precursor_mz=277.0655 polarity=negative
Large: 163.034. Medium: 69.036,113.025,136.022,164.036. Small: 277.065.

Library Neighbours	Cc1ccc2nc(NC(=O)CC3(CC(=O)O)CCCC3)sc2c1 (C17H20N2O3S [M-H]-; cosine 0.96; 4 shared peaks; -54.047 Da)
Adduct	[M-H]-
Formula	C13H14N2O3S
Fragments	163.034 C8H7N2S-; 136.022 C7H6NS-; 113.025 C5H5O3-; 69.036 C4H5O-
Rdbe	8
Name	4-[(6-methyl-1,3-benzothiazol-2-yl)carbamoyl]butanoic acid
Smiles	Cc1ccc2nc(NC(=O)CCCC(=O)O)sc2c1
Instrument	Bruker timsTOF Pro 2
Collision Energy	20/40/60 eV combined
Ccs	164.9
